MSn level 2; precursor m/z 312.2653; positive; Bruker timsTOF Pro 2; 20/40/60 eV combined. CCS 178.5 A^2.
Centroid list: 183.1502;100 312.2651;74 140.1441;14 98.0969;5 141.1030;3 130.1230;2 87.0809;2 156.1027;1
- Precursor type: [M+H]+
- what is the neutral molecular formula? C17H33N3O2
- SMILES: CCCN1CCC(CNC(=O)N2CCOC(C)(CC)C2)CC1
